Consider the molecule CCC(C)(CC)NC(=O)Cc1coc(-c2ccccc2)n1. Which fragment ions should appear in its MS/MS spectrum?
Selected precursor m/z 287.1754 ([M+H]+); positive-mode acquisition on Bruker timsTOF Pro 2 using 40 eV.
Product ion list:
strong (>30%): 103.055 130.066 158.061 186.056
medium (5-30%): 105.034
weak (<5%): 77.039 203.082
CCS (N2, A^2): 173.9
